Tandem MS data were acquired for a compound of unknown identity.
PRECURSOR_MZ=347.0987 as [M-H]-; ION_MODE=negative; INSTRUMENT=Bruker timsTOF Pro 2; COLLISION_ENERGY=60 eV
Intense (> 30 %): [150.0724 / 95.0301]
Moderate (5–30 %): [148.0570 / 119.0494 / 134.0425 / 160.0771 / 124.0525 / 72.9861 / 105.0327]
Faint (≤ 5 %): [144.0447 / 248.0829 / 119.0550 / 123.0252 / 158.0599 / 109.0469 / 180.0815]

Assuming [M-H]-, what neutral mass results? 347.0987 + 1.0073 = 348.1060 Da.
Elemental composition C16H17FN4O2S (+1.0 ppm, RDBE 10), picked from 97 formulas within 10 ppm.
Interpretation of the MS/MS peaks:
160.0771 C10H10NO-, loss of C6H6FN3OS
150.0724 C9H9FN-, loss of C7H7N3O2S
148.0570 C9H7FN-, loss of C7H9N3O2S
144.0447 C9H6NO-, loss of C7H10FN3OS
134.0425 C8H5FN-, loss of C8H11N3O2S
123.0252 C7H4FO-, loss of C9H12N4OS
119.0494 C8H7O-, loss of C8H9FN4OS
105.0327 C7H5O-, loss of C9H11FN4OS
95.0301 C6H4F-, loss of C10H12N4O2S
Substructures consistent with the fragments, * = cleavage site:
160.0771 *c1ccc(C2CN(*)CCO2)cc1
123.0252 *OC(*)c1ccc(F)cc1
95.0301 *c1ccc(F)cc1
The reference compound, O=C(Nc1nnc(C2CC2)s1)N1CCOC(c2ccc(F)cc2)C1, has the formula C16H17FN4O2S.
